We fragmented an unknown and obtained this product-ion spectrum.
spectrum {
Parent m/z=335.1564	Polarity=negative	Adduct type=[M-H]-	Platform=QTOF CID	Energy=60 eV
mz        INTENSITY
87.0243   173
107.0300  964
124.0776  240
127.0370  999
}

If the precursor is [M-H]-, then M = 335.1564 + 1.0073 = 336.1637 Da.
42 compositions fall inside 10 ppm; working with C18H22F2N2O2 (-3.7 ppm; RDBE 8).
So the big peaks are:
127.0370 C7H5F2-, loss of C11H16N2O2
107.0300 C7H4F-, loss of C11H17FN2O2
87.0243 C7H3-, loss of C11H18F2N2O2
Substructures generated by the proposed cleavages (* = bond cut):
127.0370 *Cc1cc(F)ccc1F
The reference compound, O=C(Cc1cc(F)ccc1F)NC1CCCC(C(=O)NC2CC2)C1, has the formula C18H22F2N2O2.
Exact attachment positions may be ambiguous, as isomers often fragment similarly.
